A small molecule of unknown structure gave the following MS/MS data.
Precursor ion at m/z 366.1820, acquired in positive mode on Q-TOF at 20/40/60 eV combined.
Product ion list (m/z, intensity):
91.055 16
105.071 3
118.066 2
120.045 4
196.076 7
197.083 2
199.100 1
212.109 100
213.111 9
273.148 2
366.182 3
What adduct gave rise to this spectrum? [M+H]+
Which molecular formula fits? C21H23N3O3
Translate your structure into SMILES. CN(Cc1noc(C2CCOCC2)n1)c1ccccc1Oc1ccccc1
